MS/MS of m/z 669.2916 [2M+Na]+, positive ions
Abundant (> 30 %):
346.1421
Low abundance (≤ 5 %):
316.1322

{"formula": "C20H21NO3", "fragments": "346.1421 C20H21NNaO3+", "instrument": "Bruker timsTOF Pro 2", "collision_energy": "60 eV", "ccs": "252.5"}
